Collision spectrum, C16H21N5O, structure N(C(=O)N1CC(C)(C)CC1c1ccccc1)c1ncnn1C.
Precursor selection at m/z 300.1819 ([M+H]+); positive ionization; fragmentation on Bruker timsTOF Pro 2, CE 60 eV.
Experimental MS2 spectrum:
strong (>30%): 91.055 99.067 115.055 117.071
medium (5-30%): 103.055 105.071 125.046 129.071
CCS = 168.9
